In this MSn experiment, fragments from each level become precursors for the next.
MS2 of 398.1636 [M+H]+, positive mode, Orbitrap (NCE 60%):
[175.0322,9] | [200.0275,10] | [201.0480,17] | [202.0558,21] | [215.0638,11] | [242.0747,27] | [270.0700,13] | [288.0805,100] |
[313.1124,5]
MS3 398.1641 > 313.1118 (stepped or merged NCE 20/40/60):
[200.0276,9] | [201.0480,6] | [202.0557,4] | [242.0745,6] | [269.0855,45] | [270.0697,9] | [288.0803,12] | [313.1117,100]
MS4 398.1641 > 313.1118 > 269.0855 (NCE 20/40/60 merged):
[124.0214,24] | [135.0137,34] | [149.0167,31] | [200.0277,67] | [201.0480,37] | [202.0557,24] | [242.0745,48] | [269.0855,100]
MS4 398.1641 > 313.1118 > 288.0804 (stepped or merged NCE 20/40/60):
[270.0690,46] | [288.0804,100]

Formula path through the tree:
C20H24N5O2S+ -(C4H7NO)-> C16H17N4OS+ -(C2H4O)-> C14H13N4S+
1. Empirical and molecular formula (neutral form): C20H23N5O2S
2. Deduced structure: CC(=O)N1CCN(C(=O)c2cc(C(C)C)n(-c3nc4ccccc4s3)n2)CC1
